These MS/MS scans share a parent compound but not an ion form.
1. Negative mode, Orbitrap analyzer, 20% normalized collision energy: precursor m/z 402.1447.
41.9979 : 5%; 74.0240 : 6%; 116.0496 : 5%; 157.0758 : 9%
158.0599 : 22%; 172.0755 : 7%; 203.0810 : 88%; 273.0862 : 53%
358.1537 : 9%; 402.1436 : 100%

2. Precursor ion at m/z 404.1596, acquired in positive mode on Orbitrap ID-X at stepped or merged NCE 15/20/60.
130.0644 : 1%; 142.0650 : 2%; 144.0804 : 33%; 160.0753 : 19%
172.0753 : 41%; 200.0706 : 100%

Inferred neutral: 403.1520 from 402.1447 as [M-H]-, 403.1523 from 404.1596 as [M+H]+
formula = C23H21N3O4
fragments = from the [M+H]+ precursor, 200.0706 C12H10NO2+, 172.0753 C11H10NO+, 160.0753 C10H10NO+, 144.0804 C10H10N+
class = Carboxylic acids and derivatives
smiles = Cc1cc(=O)n(CC(=O)NC(Cc2c[nH]c3ccccc23)C(=O)O)c2ccccc12
